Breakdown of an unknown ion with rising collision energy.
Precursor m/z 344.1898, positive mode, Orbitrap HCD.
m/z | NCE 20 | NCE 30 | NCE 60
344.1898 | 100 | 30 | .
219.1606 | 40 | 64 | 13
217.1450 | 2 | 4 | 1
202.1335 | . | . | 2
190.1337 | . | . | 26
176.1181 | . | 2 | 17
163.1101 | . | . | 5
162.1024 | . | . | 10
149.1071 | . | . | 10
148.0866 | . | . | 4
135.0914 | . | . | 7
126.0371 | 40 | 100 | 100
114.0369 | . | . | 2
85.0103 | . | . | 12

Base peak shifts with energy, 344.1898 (C18H26N5S+) first, then 126.0371 (C6H8NS+) at the top of the ramp.
Ionized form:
[M+H]+
Assigned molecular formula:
C18H25N5S
What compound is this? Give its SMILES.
Cc1nc(C)c(CN2CCN(c3ncnc4c3CCCC4)CC2)s1
